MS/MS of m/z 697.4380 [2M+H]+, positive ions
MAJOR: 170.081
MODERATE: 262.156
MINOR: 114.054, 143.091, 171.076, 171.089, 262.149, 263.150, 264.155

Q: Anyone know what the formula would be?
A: C18H28N4O3
Q: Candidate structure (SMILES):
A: O=C(CCC(=O)N1CCOCC1)Nc1cc(CC2CCCCC2)n[nH]1
Q: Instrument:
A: Bruker timsTOF Pro 2
Q: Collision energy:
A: 60 eV
Q: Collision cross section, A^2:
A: 285.8
